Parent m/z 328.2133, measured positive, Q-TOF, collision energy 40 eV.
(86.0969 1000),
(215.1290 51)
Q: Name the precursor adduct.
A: [M+H]+
Q: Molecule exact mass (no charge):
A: 327.2059
Q: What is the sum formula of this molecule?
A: C18H25N5O
Q: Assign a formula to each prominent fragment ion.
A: 215.1290 C12H15N4+; 86.0969 C5H12N+
Q: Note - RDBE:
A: 9
Q: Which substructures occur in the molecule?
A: amide, tertiary amine, benzene ring, piperazine
Q: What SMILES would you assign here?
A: CCN(CC)CC(=O)N1CCN(c2nncc3ccccc23)CC1
Q: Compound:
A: 2-(diethylamino)-1-[4-(phthalazin-1-yl)piperazin-1-yl]ethan-1-one
